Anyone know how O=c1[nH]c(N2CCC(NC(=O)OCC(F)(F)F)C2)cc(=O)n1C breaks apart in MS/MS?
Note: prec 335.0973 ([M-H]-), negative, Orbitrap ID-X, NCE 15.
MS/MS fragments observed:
strong (>30%): 235.0828 [C10H11N4O3-]
medium (5-30%): 192.0771 [C9H10N3O2-]
